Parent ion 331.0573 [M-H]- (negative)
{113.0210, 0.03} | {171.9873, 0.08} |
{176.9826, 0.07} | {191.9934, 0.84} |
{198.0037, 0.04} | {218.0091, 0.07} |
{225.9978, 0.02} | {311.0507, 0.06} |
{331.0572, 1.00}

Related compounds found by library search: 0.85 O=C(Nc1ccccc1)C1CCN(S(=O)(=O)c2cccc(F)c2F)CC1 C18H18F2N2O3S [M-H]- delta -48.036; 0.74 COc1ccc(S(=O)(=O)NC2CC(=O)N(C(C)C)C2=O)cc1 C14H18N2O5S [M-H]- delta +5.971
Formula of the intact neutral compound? C13H14F2N2O4S
Identify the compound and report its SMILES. CC(C)N1C(=O)CC(NS(=O)(=O)c2ccc(F)cc2F)C1=O
What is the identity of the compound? N-[2,5-dioxo-1-(propan-2-yl)pyrrolidin-3-yl]-2,4-difluorobenzene-1-sulfonamide
Instrument: Bruker timsTOF Pro 2
Which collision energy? 20 eV
CCS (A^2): 170.4
